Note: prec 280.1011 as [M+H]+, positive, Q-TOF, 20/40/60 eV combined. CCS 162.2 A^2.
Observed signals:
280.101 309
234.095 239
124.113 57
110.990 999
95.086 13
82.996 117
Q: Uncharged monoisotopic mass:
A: 279.0929
Q: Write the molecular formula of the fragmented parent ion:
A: C14H18NO3S+
Q: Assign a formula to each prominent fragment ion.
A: 234.095 C13H16NOS+, 110.990 C5H3OS+, 82.996 C4H3S+
Q: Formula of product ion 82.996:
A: C4H3S+
Q: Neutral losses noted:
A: CH2O2 (formic acid (or H2O + CO)) to 234.095
Q: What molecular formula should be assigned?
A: C14H17NO3S
Q: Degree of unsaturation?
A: 7
Q: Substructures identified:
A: carboxylic acid; amide; pyrrolidine; thiophene
Q: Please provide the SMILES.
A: O=C(c1ccsc1)N1CC2CCCCC2(C(=O)O)C1
Q: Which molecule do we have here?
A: rac-(3aR,7aR)-2-(thiophene-3-carbonyl)-octahydro-1H-isoindole-3a-carboxylic acid
